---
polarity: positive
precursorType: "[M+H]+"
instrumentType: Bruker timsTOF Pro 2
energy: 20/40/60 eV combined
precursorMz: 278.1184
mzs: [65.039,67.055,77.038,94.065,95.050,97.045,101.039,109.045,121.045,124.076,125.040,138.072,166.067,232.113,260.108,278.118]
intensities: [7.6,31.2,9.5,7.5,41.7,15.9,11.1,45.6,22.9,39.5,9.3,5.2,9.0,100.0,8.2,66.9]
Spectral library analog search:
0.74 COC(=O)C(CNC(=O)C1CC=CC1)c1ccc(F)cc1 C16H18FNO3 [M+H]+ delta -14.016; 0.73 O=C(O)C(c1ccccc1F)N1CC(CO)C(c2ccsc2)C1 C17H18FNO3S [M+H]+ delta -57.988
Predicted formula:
C15H16FNO3
Label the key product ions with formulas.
232.113 C14H15FNO+; 109.045 C7H6F+; 95.050 C6H7O+
Any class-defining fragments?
109.045 = fluorobenzyl, 77.038 = phenyl
Which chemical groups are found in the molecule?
carboxylic acid; amide; benzene ring; aryl fluoride
Output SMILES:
c1cc(C(CNC(=O)C2CC23CC3)C(=O)O)ccc1F
